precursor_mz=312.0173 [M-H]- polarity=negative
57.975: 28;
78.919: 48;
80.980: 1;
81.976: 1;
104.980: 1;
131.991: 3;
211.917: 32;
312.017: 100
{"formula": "C12H16BrN3S", "fragments": "211.917 C7H3BrNS-, 78.919 Br-, 57.975 CNS-", "smiles": "C1CN(C(=S)Nc2ccc(Br)cc2)CCN1C", "instrument": "Orbitrap ID-X, MSn scans merged into one pseudo-MS2", "collision_energy": "NCE 20/40/45/60 merged"}
